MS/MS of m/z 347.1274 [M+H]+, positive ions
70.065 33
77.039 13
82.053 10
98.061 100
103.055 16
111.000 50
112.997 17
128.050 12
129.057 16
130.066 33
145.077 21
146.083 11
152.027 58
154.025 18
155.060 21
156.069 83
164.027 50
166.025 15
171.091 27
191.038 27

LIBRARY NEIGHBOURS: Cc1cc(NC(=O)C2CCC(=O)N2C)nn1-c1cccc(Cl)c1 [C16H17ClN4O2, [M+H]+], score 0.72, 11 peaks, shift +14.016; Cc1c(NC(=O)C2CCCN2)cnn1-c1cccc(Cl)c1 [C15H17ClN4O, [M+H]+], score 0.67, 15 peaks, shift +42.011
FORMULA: C17H19ClN4O2
FRAGMENTS: 156.069 C10H8N2+, 111.000 C6H4Cl+, 98.061 C5H8NO+
GROUPS: amide; lactam; benzene ring; pyrazole; aryl chloride
SMILES: Cc1c(NC(=O)CC2CCCC(=O)N2)cnn1-c1cccc(Cl)c1
NAME: N-[1-(3-chlorophenyl)-5-methyl-1H-pyrazol-4-yl]-2-(6-oxopiperidin-2-yl)acetamide
INSTRUMENT: Bruker timsTOF Pro 2
COLLISION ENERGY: 60 eV
CCS: 189.4
